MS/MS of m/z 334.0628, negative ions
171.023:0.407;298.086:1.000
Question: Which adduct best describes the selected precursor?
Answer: [M+Cl]-
Question: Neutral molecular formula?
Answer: C12H17N3O4S
Question: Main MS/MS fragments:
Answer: 298.086 C12H16N3O4S-, 171.023 C6H7N2O2S-
Question: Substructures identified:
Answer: sulfone; urea; pyridine
Question: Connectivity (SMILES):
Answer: CS(=O)(=O)c1ccc(NC(=O)NC2CCOCC2)cn1
Question: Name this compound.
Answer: 3-(6-methanesulfonylpyridin-3-yl)-1-(oxan-4-yl)urea
Question: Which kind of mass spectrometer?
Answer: Orbitrap ID-X
Question: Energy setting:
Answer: 20% (normalized)
